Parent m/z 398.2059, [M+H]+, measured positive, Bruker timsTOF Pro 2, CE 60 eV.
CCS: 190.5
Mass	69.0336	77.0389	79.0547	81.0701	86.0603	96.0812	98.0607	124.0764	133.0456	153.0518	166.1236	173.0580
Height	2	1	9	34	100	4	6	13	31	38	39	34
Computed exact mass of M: 397.1977. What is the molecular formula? C20H26F3N3O2. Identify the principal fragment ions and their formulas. 173.0580 C9H8F3+, 98.0607 C5H8NO+, 96.0812 C6H10N+, 86.0603 C4H8NO+, 81.0701 C6H9+, 79.0547 C6H7+. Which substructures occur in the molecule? lactam, urea, benzene ring, trifluoromethyl. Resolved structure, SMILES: C1CCN(C2CCCC(NC(=O)NCc3ccccc3CC(F)(F)F)C2)C1=O. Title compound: 1-[3-(2-oxopyrrolidin-1-yl)cyclohexyl]-3-{[2-(2,2,2-trifluoroethyl)phenyl]methyl}urea.
